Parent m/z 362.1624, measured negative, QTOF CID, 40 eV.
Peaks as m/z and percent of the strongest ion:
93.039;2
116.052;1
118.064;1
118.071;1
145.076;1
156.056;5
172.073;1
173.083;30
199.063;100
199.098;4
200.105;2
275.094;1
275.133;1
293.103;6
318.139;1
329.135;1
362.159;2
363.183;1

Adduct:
[M-H]-
Exact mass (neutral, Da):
363.1695
What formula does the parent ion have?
C20H20N5O2-
Major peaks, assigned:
199.063 C10H7N4O-; 173.083 C9H9N4-; 156.056 C9H6N3-
How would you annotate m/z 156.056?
C9H6N3-
Mass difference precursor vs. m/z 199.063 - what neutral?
C10H13NO
Neutral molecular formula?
C20H21N5O2
Anyone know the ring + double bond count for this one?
13
Present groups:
amide, aniline nitrogen, benzene ring, morpholine
Putative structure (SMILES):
Cc1nc(-c2cccc(NC(=O)c3ccccc3N3CCOCC3)c2)n[nH]1
Identify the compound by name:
N-[3-(5-methyl-1H-1,2,4-triazol-3-yl)phenyl]-2-(morpholin-4-yl)benzamide
